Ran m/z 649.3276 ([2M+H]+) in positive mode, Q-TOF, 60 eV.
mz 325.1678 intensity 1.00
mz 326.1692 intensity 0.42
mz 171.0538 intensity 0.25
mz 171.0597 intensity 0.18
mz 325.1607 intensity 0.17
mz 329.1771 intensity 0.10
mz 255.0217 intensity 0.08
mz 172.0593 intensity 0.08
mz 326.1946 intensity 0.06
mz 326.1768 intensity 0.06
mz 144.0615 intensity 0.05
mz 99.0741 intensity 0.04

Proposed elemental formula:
C18H20N4O2
Which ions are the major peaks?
325.1678 C18H21N4O2+, 171.0538 C10H7N2O+
Sum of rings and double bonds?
11
Please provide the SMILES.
O=C(NCC1CC(=O)N(C2CC2)C1)c1cccc(-n2ccnc2)c1
